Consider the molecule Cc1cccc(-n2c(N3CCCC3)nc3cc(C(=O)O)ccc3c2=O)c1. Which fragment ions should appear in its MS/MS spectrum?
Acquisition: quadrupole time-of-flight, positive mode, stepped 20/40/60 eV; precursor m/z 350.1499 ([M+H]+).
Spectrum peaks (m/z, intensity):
above 30% of base peak: 350.152 [C20H20N3O3+] 279.078 [C16H11N2O3+] | 5-30%: 233.072 [C15H9N2O+] | below 5%: 91.055 [C7H7+] 308.104 [C17H14N3O3+] 235.087 [C15H11N2O+] 192.070 187.123 145.077 261.067 [C16H9N2O2+] 205.076 [C14H9N2+] 117.058
